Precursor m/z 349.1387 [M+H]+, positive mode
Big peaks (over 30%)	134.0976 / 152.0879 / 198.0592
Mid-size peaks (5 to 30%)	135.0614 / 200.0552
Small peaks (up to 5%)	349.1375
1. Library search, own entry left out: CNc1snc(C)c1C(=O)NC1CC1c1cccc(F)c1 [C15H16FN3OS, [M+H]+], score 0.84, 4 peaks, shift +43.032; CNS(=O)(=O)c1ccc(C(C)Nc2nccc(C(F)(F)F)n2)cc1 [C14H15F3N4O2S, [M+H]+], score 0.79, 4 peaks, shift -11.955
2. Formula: C18H21FN2O2S
3. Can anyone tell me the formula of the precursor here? C18H22FN2O2S+
4. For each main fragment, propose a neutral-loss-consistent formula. 198.0592 C9H12NO2S+; 152.0879 C9H11FN+; 135.0614 C9H8F+
5. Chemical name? 4-(1-{[1-(3-fluorophenyl)cyclopropyl]amino}ethyl)-N-methylbenzene-1-sulfonamide
6. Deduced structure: CNS(=O)(=O)c1ccc(C(C)NC2(c3cccc(F)c3)CC2)cc1
7. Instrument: Bruker timsTOF Pro 2
8. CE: 20 eV
9. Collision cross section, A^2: 185.9
